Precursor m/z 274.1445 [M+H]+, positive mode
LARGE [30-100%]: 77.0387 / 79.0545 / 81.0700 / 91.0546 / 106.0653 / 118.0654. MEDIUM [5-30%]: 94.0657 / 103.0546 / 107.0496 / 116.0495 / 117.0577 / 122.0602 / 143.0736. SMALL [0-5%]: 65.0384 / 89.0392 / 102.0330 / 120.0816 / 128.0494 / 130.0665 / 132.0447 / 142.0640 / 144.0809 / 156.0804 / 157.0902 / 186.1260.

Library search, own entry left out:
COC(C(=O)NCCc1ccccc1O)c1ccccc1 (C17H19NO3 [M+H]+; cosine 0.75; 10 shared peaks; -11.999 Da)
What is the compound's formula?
C16H19NO3
Structure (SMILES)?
O=C(O)CCc1ccc(NC(=O)C2CC=CCC2)cc1
Instrument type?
Bruker timsTOF Pro 2
Collision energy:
60 eV
CCS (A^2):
169.0
